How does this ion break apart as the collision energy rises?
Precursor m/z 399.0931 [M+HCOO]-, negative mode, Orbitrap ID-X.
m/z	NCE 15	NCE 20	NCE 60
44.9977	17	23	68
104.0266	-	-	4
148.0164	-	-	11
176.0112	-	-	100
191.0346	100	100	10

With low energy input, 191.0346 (C10H7O4-) is the prominent product ion; with high energy input, 176.0112 (C9H4O4-) is.
{"formula": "C16H18O9", "class": "Coumarin glycosides", "smiles": "COc1cc2ccc(=O)oc2cc1OC1OC(CO)C(O)C(O)C1O", "name": "Scopolin", "reported_from": "Murraya paniculata, Artemisia iwayomogi, Artemisia gmelinii and others"}
